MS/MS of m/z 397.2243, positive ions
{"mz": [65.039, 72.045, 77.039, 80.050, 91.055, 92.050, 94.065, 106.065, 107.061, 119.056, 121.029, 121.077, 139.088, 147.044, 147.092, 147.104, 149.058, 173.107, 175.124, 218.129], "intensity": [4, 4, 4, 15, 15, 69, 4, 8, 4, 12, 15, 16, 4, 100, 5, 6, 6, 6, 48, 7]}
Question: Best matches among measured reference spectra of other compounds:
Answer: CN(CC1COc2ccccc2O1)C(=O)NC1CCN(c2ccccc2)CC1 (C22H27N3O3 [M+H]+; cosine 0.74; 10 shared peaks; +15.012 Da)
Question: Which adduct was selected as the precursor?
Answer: [M+H]+
Question: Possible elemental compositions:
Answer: C22H28N4O3 (+2.2 ppm), C19H32ClF3N2O (+3.8 ppm), C22H31ClF2N2 (+6.7 ppm), C15H33FN6OS2 (+7.3 ppm), C14H29FN6O6 (+9.5 ppm); 63 CHNOPSFCl formulas within 10 ppm
Question: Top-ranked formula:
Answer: C22H28N4O3
Question: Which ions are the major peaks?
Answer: 175.124 C11H15N2+; 147.044 C9H7O2+; 121.077 C7H9N2+; 121.029 C7H5O2+; 92.050 C6H6N+
Question: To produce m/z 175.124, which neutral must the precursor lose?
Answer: C11H14N2O3
Question: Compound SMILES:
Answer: CN(CC1COc2ccccc2O1)C(=O)NC1CCN(Cc2ccncc2)CC1
Question: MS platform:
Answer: Bruker timsTOF Pro 2
Question: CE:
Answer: 60 eV
Question: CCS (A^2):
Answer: 190.8
